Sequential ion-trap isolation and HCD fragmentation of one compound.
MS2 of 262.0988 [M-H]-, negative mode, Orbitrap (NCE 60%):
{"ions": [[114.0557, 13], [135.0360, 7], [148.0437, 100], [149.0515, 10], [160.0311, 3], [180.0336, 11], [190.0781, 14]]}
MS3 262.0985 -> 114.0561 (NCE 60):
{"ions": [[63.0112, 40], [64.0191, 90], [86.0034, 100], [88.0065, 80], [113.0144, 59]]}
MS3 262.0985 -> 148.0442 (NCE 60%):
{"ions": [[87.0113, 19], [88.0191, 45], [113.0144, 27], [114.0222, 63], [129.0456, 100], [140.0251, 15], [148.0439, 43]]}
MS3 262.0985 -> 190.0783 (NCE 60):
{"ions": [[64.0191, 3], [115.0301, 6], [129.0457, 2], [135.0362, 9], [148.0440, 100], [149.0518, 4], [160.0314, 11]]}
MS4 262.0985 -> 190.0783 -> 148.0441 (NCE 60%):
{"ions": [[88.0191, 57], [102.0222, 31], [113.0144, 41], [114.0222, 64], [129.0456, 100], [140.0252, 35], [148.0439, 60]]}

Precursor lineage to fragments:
C13H13FN3O2- -(C8H5FN2)-> C5H8NO2-
C13H13FN3O2- -(C5H8NO2)-> C8H5FN2-
C13H13FN3O2- -(C3H4O2)-> C10H9FN3- -(C2H4N)-> C8H5FN2-
Q: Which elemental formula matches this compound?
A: C13H14FN3O2
Q: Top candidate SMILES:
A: O=C(O)C1CCCN1Cc1nc2c(F)cccc2[nH]1
